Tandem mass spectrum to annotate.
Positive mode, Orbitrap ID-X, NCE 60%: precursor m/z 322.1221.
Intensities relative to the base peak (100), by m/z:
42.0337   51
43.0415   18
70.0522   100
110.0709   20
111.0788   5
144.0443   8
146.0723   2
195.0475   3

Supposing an [M+H]+ ion, M works out to 322.1221 - 1.0073 = 321.1148 Da.
27 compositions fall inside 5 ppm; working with C15H19N3O3S (+0.3 ppm; RDBE 8).
Explaining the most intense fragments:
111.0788 C5H9N3+, loss of C10H11O3S
110.0709 C5H8N3+, loss of C10H12O3S
Substructures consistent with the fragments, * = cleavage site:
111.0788 *Nc1c(C)n[nH]c1C
110.0709 *Nc1c(C)n[nH]c1C
Pretty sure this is Cc1n[nH]c(C)c1NS(=O)(=O)c1ccc2c(c1)CC(C)(C)O2 - formula checks out as C15H19N3O3S.
